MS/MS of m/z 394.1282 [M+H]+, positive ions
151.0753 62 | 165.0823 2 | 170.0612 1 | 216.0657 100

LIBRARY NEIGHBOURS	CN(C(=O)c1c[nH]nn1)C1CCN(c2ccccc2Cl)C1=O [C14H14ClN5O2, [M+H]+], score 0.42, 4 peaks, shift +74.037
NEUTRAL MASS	393.1212
CANDIDATE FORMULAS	C22H19NO6 (-0.8 ppm), C18H16ClN9 (-2.0 ppm), C20H19ClF3N3 (-2.6 ppm); 68 CHNOPSFCl formulas within 5 ppm
FORMULA	C22H19NO6
GROUPS	ester; methoxy; benzene ring; furan
SMILES	COc1ccc(CC(=O)OCc2cc(-c3cc4ccccc4o3)on2)cc1OC
INSTRUMENT	Orbitrap ID-X
COLLISION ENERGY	20% (normalized)
